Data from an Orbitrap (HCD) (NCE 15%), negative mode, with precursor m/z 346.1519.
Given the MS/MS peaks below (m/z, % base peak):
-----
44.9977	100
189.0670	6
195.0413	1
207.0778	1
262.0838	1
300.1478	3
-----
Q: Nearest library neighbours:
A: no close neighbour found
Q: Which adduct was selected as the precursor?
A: [M+HCOO]-
Q: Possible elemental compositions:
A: C15H19N5O2 (-0.6 ppm), C15H27NOS2 (+1.0 ppm), C7H21ClFN9O (-1.5 ppm); 12 CHNOPSFCl formulas within 5 ppm
Q: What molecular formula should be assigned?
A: C15H19N5O2
Q: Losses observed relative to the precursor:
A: CH2O2 (formic acid from the adduct) to 300.1478
Q: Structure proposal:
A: Cc1cn(C)nc1NC(=O)NCCc1cccc(C(N)=O)c1
